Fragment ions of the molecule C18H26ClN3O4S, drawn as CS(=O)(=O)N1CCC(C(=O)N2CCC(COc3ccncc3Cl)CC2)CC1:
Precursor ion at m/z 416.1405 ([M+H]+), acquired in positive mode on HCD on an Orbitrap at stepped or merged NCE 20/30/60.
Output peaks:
98.096	999	C6H12N+
287.143	559	C13H23N2O3S+
162.058	130	C6H12NO2S+
84.080	82	C5H10N+
130.005	77	C5H5ClNO+
416.141	55	C18H27ClN3O4S+
190.053	52	C7H12NO3S+
108.011	38	C2H6NO2S+
